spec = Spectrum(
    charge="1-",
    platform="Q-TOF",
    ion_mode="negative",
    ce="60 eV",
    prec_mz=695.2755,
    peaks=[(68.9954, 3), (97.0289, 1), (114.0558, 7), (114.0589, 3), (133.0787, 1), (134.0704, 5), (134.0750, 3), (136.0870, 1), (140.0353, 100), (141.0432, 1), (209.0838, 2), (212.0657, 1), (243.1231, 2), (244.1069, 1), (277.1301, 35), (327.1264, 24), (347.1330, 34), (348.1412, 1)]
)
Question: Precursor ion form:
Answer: [2M-H]-
Question: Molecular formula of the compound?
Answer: C14H19F3N4O3
Question: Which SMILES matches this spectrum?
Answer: Cc1nn(C)c(C)c1C(NC(=O)NC1CC(C(=O)O)C1)C(F)(F)F
